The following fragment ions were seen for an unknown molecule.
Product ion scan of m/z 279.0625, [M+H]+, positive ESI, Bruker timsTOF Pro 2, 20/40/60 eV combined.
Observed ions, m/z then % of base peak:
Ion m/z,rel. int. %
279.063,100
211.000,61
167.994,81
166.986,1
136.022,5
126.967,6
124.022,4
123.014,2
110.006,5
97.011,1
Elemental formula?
C13H14N2OS2
Enter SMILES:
CC(NC(=O)c1cnc(-c2ccsc2)s1)C1CC1
